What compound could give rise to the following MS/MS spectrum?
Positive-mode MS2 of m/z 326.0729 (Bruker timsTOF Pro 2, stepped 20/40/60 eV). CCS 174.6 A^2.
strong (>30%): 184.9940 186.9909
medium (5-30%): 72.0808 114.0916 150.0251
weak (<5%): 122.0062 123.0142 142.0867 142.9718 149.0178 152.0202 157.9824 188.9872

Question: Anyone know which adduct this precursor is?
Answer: [M+H]+
Question: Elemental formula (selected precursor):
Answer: C14H17ClN3O2S+
Question: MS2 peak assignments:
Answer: 184.9940 C7H6ClN2S+; 150.0251 C7H6N2S+; 72.0808 C4H10N+
Question: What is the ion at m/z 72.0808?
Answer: C4H10N+
Question: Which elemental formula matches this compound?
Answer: C14H16ClN3O2S
Question: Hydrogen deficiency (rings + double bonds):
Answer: 8
Question: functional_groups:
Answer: amide, benzene ring, thiazole, aryl chloride
Question: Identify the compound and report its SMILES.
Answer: CC(=O)NC(C(=O)Nc1nc2ccc(Cl)cc2s1)C(C)C
Question: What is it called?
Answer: N-(6-chloro-1,3-benzothiazol-2-yl)-2-acetamido-3-methylbutanamide
